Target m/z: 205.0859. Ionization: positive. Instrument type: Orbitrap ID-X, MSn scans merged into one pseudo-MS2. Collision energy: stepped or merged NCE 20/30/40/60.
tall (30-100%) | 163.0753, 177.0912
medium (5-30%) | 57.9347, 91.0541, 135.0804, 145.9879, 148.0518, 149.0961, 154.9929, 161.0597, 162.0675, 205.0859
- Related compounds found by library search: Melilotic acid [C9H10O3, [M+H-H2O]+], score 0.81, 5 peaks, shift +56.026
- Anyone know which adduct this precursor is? [M+H-H2O]+
- Neutral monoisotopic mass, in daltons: 222.0892
- Possible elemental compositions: C12H14O4 (-0.1 ppm), C10H16F2OS (+0.9 ppm), C6H15N4O3P (+4.6 ppm); 4 CHNOPSFCl formulas within 5 ppm
- Deduce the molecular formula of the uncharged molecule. C12H14O4
- Fragment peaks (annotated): 177.0912 C11H13O2+, 163.0753 C10H11O2+, 149.0961 C10H13O+, 135.0804 C9H11O+, 91.0541 C7H7+
- Groups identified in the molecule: ketone; alcohol
- Structure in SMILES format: CC1=CC2=C(C)C(=O)C(C)(O)C(O)C2=CO1
- Give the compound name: (7R,8R)-7,8-dihydroxy-3,5,7-trimethyl-8H-isochromen-6-one
